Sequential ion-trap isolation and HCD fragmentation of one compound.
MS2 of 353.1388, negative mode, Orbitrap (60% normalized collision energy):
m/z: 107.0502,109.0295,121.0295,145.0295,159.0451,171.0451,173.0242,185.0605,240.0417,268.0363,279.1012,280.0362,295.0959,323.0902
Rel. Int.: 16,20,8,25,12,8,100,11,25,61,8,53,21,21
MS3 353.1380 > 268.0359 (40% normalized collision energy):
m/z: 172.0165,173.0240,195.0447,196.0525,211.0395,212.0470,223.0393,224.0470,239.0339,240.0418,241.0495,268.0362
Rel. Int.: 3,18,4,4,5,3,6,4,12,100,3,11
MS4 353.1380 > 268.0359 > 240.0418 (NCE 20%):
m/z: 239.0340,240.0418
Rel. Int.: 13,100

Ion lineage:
C21H21O5- -(C6H13)-> C15H8O5- -(CO)-> C14H8O4-
1. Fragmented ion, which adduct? [M-H]-
2. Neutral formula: C21H22O5
3. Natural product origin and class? Shikimates and Phenylpropanoids > Isoflavonoids > 2-arylbenzofurans
4. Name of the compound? Gancaonin I
5. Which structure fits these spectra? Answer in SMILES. COc1cc2oc(-c3ccc(O)cc3O)cc2c(OC)c1CC=C(C)C
